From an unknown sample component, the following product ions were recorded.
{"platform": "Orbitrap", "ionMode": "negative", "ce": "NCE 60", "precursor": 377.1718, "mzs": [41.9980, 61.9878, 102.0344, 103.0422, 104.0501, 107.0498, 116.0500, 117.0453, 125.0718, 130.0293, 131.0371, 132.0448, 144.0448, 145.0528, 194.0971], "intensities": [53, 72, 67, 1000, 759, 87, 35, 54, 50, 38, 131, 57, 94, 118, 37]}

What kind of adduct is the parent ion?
[M-H]-
Best-fit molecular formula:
C20H22N6O2
Annotated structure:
O=C(CN1CCC(OCc2ccccc2)C1)Nc1cccc(-c2nn[nH]n2)c1
